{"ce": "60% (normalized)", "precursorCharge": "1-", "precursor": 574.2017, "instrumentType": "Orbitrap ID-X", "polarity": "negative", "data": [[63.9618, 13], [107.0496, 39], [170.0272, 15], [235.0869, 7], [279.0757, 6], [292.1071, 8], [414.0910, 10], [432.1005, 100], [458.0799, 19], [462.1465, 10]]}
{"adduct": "[M-H]-", "formula": "C31H33N3O6S", "class": "Benzene and substituted derivatives / Benzenesulfonamides", "groups": "amide, methoxy, sulfonamide, carbamate, benzene ring, indole", "smiles": "COc1cc(C(=O)NS(=O)(=O)c2ccccc2C)ccc1Cc1cn(C)c2ccc(NC(=O)OC3CCCC3)cc12", "name": "zafirlukast"}
